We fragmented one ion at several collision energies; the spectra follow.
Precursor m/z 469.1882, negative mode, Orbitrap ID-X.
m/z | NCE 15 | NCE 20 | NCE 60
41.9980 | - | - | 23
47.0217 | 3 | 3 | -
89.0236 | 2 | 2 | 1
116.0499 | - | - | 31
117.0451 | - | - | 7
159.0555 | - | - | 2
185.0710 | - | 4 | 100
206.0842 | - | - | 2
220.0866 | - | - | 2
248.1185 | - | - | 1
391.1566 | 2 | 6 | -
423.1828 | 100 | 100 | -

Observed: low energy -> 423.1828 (C26H23N4O2-) base peak; high energy -> 185.0710 (C11H9N2O-) base peak.
adduct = [M+HCOO]-
fragments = 423.1828 C26H23N4O2-; 185.0710 C11H9N2O-; 116.0499 C8H6N-; 41.9980 CNO-
formula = C26H24N4O2
smiles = COCCn1c(C(=O)NC(c2ccccc2)c2nc3ccccc3[nH]2)cc2ccccc21
